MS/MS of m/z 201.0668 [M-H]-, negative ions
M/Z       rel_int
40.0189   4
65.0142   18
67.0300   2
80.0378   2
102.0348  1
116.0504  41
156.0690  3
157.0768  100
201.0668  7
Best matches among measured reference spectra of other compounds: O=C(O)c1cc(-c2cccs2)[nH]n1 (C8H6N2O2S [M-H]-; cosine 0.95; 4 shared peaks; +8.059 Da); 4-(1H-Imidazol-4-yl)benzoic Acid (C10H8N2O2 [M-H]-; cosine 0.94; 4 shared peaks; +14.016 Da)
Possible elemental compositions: C11H10N2O2 (-0.7 ppm), C8H14ClF3 (+2.3 ppm), C6H11ClN6 (+3.5 ppm)
Determine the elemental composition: C11H10N2O2
Proposed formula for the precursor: C11H9N2O2-
functional_groups: carboxylic acid; benzene ring; pyrazole
Canonical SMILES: O=C(O)c1cc(Cc2ccccc2)[nH]n1
Instrument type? Orbitrap ID-X, MSn scans merged into one pseudo-MS2
Collision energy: NCE 15/20/40/60 merged
